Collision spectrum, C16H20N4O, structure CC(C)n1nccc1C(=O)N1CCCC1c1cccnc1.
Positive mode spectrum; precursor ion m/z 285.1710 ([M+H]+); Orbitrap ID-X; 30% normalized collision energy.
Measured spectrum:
peak_list:
- mz: 95.0237
  intensity: 6
  ion: "C4H3N2O+"
- mz: 120.0805
  intensity: 3
  ion: "C8H10N+"
- mz: 130.0649
  intensity: 3
  ion: "C9H8N+"
- mz: 132.0805
  intensity: 47
  ion: "C9H10N+"
- mz: 137.0707
  intensity: 4
  ion: "C7H9N2O+"
- mz: 149.1071
  intensity: 18
  ion: "C9H13N2+"
- mz: 243.1241
  intensity: 100
  ion: "C13H15N4O+"
- mz: 285.1698
  intensity: 5
  ion: "C16H21N4O+"
